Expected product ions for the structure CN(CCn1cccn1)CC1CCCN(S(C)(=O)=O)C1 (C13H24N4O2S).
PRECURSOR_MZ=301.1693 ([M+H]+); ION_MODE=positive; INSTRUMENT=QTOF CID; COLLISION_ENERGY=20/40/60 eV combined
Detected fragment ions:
x=301.1695 y=1.00 / x=233.1321 y=0.99 / x=122.0276 y=0.17 / x=176.0747 y=0.13 / x=72.0817 y=0.08 / x=98.0966 y=0.05
x=96.0814 y=0.03
Ion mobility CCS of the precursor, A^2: 162.8
